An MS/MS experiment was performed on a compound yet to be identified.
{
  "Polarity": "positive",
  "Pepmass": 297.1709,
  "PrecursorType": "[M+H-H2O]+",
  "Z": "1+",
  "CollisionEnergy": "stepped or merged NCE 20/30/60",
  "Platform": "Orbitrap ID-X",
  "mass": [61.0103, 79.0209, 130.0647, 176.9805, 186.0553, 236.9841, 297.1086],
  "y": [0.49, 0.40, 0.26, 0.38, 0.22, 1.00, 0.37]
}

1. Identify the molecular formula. C17H22N4O2
2. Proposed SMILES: CC1CCN(C(=O)Cn2cc(C(O)c3ccccc3)nn2)CC1
